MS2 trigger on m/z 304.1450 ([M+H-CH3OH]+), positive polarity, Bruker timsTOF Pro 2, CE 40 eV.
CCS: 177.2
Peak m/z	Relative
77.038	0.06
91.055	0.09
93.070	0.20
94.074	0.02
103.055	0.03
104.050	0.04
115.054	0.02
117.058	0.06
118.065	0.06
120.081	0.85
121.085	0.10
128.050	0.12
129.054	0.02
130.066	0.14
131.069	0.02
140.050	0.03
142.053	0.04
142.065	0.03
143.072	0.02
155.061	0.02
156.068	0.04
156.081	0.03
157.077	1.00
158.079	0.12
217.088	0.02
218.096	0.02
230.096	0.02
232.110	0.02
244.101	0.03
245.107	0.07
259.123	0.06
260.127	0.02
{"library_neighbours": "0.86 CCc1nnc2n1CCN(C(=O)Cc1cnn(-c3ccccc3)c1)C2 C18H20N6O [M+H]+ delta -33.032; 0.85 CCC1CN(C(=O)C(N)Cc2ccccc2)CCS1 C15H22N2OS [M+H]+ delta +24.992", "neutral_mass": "335.1634", "formula": "C20H21N3O2", "fragments": "157.077 C10H9N2+; 130.066 C9H8N+; 128.050 C9H6N+; 120.081 C8H10N+; 118.065 C8H8N+; 93.070 C7H9+; 91.055 C7H7+; 77.038 C6H5+", "groups": "amide; methoxy; benzene ring; pyrazole", "name": "N-{[2-(methoxymethyl)phenyl]methyl}-2-(1-phenyl-1H-pyrazol-4-yl)acetamide", "smiles": "COCc1ccccc1CNC(=O)Cc1cnn(-c2ccccc2)c1"}
